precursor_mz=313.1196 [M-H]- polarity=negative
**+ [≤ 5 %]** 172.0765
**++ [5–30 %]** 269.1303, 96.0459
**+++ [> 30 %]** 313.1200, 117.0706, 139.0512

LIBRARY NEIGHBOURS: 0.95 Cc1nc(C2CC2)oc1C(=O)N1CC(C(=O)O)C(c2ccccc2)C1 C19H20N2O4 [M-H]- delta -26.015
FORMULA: C17H18N2O4
SMILES: Cc1nc(C)c(C(=O)N2CC(C(=O)O)C(c3ccccc3)C2)o1
NAME: rac-(3R,4R)-1-(2,4-dimethyl-1,3-oxazole-5-carbonyl)-4-phenylpyrrolidine-3-carboxylic acid
INSTRUMENT: Bruker timsTOF Pro 2
COLLISION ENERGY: 20 eV
CCS: 182.8
